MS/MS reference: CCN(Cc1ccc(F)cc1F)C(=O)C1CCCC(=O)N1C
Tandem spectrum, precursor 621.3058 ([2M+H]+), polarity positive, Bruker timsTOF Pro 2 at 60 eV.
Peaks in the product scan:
> 30 %: 112.0761 [C6H10NO+] | 5–30 %: 84.0812 [C5H10N+] 127.0357 [C7H5F2+] | ≤ 5 %: 311.1570 [C16H21F2N2O2+]
